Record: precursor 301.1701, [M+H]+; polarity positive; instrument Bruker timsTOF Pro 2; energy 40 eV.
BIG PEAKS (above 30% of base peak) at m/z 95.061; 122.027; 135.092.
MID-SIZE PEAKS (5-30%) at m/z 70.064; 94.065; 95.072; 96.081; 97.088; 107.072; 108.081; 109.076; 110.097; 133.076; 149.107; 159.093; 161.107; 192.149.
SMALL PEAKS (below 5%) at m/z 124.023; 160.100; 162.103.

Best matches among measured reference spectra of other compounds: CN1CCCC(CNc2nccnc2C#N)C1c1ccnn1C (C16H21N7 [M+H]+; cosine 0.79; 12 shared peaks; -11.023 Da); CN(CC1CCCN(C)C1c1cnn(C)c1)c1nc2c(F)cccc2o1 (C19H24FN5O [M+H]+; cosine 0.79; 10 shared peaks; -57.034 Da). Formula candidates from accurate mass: C13H24N4O2S (+2.8 ppm), C10H23ClF2N6 (-4.2 ppm), C9H24N4O7 (-5.6 ppm), C15H22F2N2O2 (-7.0 ppm), C16H26FO2P (-8.7 ppm); 20 CHNOPSFCl formulas within 10 ppm. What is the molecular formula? C13H24N4O2S. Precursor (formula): C13H25N4O2S+. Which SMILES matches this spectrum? CN1CCCC(CN(C)S(C)(=O)=O)C1c1ccnn1C.
